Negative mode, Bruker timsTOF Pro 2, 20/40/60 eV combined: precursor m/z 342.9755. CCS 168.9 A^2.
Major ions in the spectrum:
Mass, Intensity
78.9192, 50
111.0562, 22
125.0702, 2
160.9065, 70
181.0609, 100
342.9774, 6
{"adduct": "[M-H]-", "formula": "C12H13BrN2O3S", "smiles": "CC(C)N1C(=O)CC(NC(=O)c2sccc2Br)C1=O"}
